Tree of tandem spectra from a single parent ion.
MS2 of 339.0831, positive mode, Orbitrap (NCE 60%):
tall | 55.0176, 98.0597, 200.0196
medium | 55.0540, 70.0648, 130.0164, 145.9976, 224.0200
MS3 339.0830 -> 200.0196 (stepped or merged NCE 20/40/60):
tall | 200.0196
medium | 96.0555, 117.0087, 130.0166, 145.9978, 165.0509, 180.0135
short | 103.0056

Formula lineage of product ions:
C12H15ClF3N4O2+ -(C7H9NO2)-> C5H6ClF3N3+
Selected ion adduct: [M+H]+. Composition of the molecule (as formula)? C12H14ClF3N4O2. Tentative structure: O=C(CC1CCCC(=O)N1)Nc1nn(CC(F)(F)F)cc1Cl.
